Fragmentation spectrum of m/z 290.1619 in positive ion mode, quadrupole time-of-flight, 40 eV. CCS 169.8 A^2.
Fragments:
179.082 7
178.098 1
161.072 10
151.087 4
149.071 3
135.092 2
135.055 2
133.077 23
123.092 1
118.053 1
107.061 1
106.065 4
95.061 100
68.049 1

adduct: [M+H]+
formula: C14H19N5O2
smiles: CC(NC(=O)c1c[nH]nc1C1CCOCC1)c1cn[nH]c1
